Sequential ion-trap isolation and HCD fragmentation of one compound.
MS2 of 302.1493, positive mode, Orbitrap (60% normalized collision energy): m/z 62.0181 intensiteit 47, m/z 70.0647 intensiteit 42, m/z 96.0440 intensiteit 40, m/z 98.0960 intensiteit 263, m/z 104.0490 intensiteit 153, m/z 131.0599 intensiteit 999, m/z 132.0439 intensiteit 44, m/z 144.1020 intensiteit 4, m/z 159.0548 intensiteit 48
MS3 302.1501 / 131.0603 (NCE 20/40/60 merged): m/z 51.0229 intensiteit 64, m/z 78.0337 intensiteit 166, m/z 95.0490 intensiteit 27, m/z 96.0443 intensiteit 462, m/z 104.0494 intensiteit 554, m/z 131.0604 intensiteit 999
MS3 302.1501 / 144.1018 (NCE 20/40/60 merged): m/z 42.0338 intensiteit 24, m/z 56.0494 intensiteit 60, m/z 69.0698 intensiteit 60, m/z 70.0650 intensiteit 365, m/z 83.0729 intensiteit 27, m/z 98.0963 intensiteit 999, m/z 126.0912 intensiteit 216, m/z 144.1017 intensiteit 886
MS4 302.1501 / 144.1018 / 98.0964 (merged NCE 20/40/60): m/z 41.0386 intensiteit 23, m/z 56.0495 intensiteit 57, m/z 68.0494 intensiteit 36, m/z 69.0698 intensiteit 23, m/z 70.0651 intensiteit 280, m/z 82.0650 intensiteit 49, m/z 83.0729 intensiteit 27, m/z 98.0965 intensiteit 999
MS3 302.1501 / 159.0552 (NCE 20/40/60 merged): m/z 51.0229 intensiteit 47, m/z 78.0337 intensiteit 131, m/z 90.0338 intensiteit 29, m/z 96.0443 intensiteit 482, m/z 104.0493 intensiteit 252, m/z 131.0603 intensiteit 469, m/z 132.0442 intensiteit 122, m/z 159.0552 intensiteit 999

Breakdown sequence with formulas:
C16H20N3O3+, minus C8H13NO3 gives C8H7N2+
C16H20N3O3+, minus C9H6N2O gives C7H14NO2+, minus CH2O2 gives C6H12N+
C16H20N3O3+, minus C7H13NO2 gives C9H7N2O+
Precursor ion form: [M+H]+. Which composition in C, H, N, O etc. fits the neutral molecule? C16H19N3O3. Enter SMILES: CC1(C(=O)O)CCCN(C(=O)Cc2cnn3ccccc23)C1.
